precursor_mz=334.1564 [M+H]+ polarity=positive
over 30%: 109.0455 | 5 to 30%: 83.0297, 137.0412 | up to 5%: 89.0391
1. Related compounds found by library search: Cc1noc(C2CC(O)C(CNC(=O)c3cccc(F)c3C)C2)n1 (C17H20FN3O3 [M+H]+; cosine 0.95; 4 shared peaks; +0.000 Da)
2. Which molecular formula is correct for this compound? C17H20FN3O3
3. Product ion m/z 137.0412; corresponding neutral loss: C9H15N3O2
4. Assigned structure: Cc1c(F)cccc1C(=O)N1CCOC(c2nnc(C(C)C)o2)C1
5. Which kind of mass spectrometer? Bruker timsTOF Pro 2
6. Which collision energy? 60 eV
7. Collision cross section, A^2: 175.5
